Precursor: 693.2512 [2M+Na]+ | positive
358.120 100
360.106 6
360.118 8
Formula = C16H21N3O3S
Fragments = 358.120 C16H21N3NaO3S+
Instrument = Bruker timsTOF Pro 2
Collision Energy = 40 eV
Ccs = 246.4
